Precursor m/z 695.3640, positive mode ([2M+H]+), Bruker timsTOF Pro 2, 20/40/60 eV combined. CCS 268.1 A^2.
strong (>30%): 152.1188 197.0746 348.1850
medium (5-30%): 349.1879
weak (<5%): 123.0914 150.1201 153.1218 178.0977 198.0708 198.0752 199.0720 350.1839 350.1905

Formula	C17H25N5OS
Smiles	Cc1nc(CC(C)C)c(NC(=O)N2CCC(c3c[nH]cn3)CC2)s1
